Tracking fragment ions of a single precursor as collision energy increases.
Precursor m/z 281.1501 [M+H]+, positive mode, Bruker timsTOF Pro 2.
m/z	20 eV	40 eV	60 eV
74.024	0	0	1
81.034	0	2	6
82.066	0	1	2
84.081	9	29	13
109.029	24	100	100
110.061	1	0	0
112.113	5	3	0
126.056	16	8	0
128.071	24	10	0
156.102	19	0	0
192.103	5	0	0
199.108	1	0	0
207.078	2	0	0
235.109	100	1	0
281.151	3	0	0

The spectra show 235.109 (C12H15N2O3+) as the strongest signal at low energy, with 109.029 (C6H5O2+) taking its place at high energy.
formula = C14H20N2O4
smiles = CCOC(=O)N1CCC(NC(=O)c2occc2C)CC1
name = ethyl 4-(3-methylfuran-2-amido)piperidine-1-carboxylate
